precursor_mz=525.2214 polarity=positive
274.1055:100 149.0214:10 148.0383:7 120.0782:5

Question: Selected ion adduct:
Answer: [2M+Na]+
Question: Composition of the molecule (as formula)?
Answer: C13H17NO4
Question: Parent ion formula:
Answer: C26H34N2NaO8+
Question: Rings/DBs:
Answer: 6
Question: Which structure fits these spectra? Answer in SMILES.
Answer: Cc1ccc(C(=O)NC2(C(=O)O)CCCCC2)o1
Question: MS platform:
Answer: Bruker timsTOF Pro 2
Question: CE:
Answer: 20/40/60 eV combined
Question: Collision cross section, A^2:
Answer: 233.0
